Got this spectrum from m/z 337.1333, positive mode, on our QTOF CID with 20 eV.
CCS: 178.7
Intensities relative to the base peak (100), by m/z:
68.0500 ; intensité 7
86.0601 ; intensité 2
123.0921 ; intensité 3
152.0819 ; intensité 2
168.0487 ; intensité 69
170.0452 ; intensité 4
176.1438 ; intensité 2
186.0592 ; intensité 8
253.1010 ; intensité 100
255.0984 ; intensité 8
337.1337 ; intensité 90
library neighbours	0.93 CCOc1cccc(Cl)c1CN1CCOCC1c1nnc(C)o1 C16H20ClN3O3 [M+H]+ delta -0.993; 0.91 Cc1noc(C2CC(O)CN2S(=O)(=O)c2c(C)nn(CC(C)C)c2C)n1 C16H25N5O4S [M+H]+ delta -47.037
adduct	[M+H]+
candidate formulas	C15H20N4O3S (+1.2 ppm), C12H18F6N2O2 (-3.6 ppm), C11H19F2N6O2P (-4.4 ppm); 64 CHNOPSFCl formulas within 10 ppm
formula	C15H20N4O3S
smiles	Cc1noc(C2CC(O)CN2C(=O)c2csc(CC(C)C)n2)n1
name	(3S,5R)-5-(3-methyl-1,2,4-oxadiazol-5-yl)-1-[2-(2-methylpropyl)-1,3-thiazole-4-carbonyl]pyrrolidin-3-ol
